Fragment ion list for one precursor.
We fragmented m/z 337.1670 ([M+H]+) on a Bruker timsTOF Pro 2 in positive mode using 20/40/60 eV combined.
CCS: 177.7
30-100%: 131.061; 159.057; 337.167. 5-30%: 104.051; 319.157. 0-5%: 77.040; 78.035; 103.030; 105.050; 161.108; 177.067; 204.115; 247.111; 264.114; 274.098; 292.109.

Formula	C19H20N4O2
Smiles	c1cc(C)n2cc(C(=O)Nc3ccc(CC(=O)N(C)C)cc3)nc2c1
